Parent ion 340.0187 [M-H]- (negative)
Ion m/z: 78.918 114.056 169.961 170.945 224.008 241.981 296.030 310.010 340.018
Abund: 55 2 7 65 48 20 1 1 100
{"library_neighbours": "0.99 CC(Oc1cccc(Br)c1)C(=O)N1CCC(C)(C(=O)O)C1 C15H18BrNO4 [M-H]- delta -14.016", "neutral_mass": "341.0263", "formula": "C14H16BrNO4", "smiles": "CC(Oc1cccc(Br)c1)C(=O)N1CCC(C(=O)O)C1", "instrument": "Bruker timsTOF Pro 2", "collision_energy": "20/40/60 eV combined", "ccs": "183.1"}
